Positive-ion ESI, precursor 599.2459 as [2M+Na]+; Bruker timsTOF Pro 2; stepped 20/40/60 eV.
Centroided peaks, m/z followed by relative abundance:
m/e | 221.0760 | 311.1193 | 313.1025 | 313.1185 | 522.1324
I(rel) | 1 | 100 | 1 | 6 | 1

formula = C16H20N2OS
fragments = 311.1193 C16H20N2NaOS+
